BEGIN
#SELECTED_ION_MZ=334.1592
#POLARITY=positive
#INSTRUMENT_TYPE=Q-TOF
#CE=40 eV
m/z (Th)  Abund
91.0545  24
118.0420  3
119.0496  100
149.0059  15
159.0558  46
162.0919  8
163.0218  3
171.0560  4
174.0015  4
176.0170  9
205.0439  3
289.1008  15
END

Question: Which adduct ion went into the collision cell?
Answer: [M+H]+
Question: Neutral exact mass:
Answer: 333.1511
Question: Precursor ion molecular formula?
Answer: C17H24N3O2S+
Question: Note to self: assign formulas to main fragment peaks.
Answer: 289.1008 C15H17N2O2S+; 205.0439 C10H9N2OS+; 176.0170 C9H6NOS+; 163.0218 C9H7OS+; 162.0919 C10H12NO+; 149.0059 C8H5OS+; 119.0496 C8H7O+; 91.0545 C7H7+
Question: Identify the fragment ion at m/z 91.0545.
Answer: C7H7+
Question: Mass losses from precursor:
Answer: C2H7N (dimethylamine or ethylamine) to 289.1008
Question: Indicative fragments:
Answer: 91.0545 = benzyl/tropylium
Question: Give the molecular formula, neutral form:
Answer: C17H23N3O2S
Question: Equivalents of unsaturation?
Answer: 8
Question: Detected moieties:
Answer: amide, thioether, benzene ring
Question: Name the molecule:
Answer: 3-({[(3-tert-butyl-1,2,4-oxadiazol-5-yl)methyl]sulfanyl}methyl)-N,N-dimethylbenzamide
Question: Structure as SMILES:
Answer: CN(C)C(=O)c1cccc(CSCc2nc(C(C)(C)C)no2)c1
